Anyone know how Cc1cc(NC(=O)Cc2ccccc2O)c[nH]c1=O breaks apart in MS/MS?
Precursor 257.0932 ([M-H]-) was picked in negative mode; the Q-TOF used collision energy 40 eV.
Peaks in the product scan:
| Mass | Relative | assignment |
| --- | --- | --- |
| 133.0296 | 1.00 | C8H5O2- |
| 123.0570 | 0.26 | C6H7N2O- |
| 107.0499 | 0.24 | C7H7O- |
| 149.0358 | 0.08 | C7H5N2O2- |
| 77.0394 | 0.07 | C6H5- |
| 105.0347 | 0.05 | C7H5O- |
